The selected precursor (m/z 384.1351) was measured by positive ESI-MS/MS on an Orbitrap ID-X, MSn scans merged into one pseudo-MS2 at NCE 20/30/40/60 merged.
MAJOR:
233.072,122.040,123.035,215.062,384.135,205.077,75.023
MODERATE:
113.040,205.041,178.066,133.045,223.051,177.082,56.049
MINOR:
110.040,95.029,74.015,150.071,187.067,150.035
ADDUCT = [M+H]+
CANDIDATE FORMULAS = C20H18FN3O4 (-0.8 ppm), C18H18ClN7O (+4.4 ppm), C12H25N5O5S2 (-4.9 ppm); 60 CHNOPSFCl formulas within 5 ppm
FORMULA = C20H18FN3O4
FRAGMENTS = 233.072 C12H10FN2O2+, 215.062 C12H8FN2O+, 205.077 C11H10FN2O+, 205.041 C10H6FN2O2+, 75.023 C6H3+
RDBE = 13
SMILES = CCOc1cn(-c2ccc(F)cc2)nc1C(=O)Nc1ccc2c(c1)OCCO2
